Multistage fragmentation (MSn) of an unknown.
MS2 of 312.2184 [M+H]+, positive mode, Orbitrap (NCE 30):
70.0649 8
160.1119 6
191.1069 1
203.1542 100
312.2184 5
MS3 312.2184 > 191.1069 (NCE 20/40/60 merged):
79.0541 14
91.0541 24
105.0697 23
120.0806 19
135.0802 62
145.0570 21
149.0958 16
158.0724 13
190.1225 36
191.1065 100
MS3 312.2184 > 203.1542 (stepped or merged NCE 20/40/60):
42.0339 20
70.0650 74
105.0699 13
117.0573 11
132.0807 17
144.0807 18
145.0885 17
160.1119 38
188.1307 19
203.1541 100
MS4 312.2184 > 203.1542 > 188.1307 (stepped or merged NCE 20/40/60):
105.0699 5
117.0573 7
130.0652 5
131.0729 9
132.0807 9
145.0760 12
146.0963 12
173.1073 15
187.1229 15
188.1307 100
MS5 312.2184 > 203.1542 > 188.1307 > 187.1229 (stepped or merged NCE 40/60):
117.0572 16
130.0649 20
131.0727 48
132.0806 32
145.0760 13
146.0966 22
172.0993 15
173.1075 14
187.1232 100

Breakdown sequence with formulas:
C18H26N5+ -(C5H7N3)-> C13H19N2+ -(CH3)-> C12H16N2+ -(H)-> C12H15N2+
Give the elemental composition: C18H25N5. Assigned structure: Cc1cccc(N2CCN(Cc3nnc4n3CCC4)CC2)c1C.
